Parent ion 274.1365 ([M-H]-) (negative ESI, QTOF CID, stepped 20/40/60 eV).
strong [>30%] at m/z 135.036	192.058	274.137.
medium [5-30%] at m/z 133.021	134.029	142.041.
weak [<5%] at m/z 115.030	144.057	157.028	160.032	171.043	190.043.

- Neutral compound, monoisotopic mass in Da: 275.1434
- Formula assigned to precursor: C15H17FN3O-
- Label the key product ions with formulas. 192.058 C9H7FN3O-; 142.041 C8H4N3-; 135.036 C7H4FN2-; 134.029 C7H3FN2-; 133.021 C7H2FN2-
- Fragment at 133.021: C7H2FN2-
- Mass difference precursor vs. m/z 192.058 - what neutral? C6H10
- Which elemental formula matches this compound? C15H18FN3O
- Calculate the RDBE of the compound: 8
- Functional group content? amide, benzene ring, imidazole, aryl fluoride
- Propose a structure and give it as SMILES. C1CCC(C)(N(C)C(=O)c2ccc3[nH]cnc3c2F)C1
